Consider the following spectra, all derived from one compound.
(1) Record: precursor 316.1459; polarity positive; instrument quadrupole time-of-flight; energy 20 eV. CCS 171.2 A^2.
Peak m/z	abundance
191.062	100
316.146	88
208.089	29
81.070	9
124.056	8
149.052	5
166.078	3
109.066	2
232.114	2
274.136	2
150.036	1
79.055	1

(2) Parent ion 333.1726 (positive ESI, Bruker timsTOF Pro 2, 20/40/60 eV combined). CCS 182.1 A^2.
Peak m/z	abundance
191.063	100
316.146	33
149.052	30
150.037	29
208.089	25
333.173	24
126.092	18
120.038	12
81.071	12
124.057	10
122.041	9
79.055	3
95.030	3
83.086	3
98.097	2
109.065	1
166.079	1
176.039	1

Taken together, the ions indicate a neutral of 332.1652 from 316.1459 as [M+H-NH3]+; 332.1653 from 333.1726 as [M+H]+.
formula	C17H21FN4O2
fragments	from the [M+H-NH3]+ precursor, 208.089 C10H11FN3O+; 191.062 C10H8FN2O+; 149.052 C8H6FN2+; 124.056 C7H7FN+; 81.070 C6H9+
smiles	Cc1nc(C(NC(=O)C2CCCC(N)C2)c2ccccc2F)no1
name	3-amino-N-[(2-fluorophenyl)(5-methyl-1,2,4-oxadiazol-3-yl)methyl]cyclohexane-1-carboxamide
